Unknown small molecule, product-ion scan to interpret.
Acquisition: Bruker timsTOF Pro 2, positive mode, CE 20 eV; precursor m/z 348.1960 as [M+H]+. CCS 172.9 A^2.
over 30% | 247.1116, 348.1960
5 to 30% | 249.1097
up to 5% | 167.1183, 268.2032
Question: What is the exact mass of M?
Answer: 347.1879
Question: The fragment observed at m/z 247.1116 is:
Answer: C10H19N2O3S+
Question: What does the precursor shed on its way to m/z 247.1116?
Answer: C5H11NO
Question: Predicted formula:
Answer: C15H29N3O4S
Question: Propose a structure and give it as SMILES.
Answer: COC1CCN(C2CCCC2N(C)C(=O)CN(C)S(C)(=O)=O)C1
